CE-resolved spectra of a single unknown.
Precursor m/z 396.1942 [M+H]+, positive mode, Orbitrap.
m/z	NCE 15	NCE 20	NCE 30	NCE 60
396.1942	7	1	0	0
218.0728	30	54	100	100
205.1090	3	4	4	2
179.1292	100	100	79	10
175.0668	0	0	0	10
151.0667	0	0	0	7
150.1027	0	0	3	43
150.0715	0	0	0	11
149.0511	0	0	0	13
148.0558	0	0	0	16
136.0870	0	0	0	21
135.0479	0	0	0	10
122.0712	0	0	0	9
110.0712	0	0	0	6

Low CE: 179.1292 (C9H15N4+) most intense. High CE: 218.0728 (C11H9FN3O+) most intense.
FORMULA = C20H22FN7O
SMILES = Cc1cc(NC(=O)N2CCCC(c3ccnc(N)n3)C2)nn1-c1cccc(F)c1
